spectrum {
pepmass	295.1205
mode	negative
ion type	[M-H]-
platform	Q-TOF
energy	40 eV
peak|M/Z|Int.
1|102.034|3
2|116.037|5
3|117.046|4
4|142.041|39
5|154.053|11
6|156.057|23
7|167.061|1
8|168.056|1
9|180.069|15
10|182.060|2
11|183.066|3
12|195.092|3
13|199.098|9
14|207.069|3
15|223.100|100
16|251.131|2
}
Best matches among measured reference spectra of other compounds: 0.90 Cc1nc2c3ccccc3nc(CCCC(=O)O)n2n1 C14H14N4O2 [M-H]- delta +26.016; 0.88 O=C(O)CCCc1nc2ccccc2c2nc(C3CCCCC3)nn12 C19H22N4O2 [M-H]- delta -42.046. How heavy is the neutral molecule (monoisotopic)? 296.1273. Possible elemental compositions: C16H16N4O2 (+1.5 ppm), C10H22Cl2N6 (-1.8 ppm), C13H17FN4O3 (-2.3 ppm), C14H21N2O3P (-4.1 ppm), C10H18F2N4O4 (-6.2 ppm); 29 CHNOPSFCl formulas within 10 ppm. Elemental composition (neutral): C16H16N4O2. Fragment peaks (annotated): 223.100 C13H11N4-, 199.098 C11H11N4-. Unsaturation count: 11. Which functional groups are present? carboxylic acid, benzene ring, pyrimidine. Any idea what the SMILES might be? O=C(O)CCCc1nc2ccccc2c2nc(C3CC3)nn12.
